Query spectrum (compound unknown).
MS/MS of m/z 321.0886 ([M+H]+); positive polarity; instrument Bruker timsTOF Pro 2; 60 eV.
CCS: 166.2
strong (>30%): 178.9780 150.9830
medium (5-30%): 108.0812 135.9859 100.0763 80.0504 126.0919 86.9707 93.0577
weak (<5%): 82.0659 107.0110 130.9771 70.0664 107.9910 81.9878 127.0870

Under [M+H]+, neutral M equals 321.0886 - 1.0073 = 320.0813 Da.
Accurate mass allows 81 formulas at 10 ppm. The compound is C13H15F3N2O2S (+2.2 ppm, 6 rings plus double bonds).
Assign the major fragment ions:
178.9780 C6H2F3OS+, loss of C7H14N2O
150.9830 C5H2F3S+, loss of C8H14N2O2
126.0919 C7H12NO+, loss of C6H4F3NOS
108.0812 C7H10N+, loss of C6H6F3NO2S
100.0763 C5H10NO+, loss of C8H6F3NOS
Parts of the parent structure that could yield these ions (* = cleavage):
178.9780 *C(=O)c1cscc1C(F)(F)F
150.9830 *c1cscc1C(F)(F)F
126.0919 *CC(C*)N1CCC(O)C1
100.0763 *C(*)N1CCC(O)C1
Final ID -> O=C(c1cscc1C(F)(F)F)N1CC(N2CCC(O)C2)C1 | C13H15F3N2O2S
